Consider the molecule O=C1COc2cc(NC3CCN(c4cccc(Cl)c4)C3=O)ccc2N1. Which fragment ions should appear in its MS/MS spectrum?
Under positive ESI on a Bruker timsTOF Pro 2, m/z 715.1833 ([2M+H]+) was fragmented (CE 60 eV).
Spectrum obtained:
> 140.0270,38 C7H7ClN+
> 161.0723,3
> 164.0587,100
> 165.0702,3
> 191.0825,41
> 194.0367,4 C10H9ClNO+
> 201.0684,2
> 231.0765,15 C12H11N2O3+
Collision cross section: 251.1
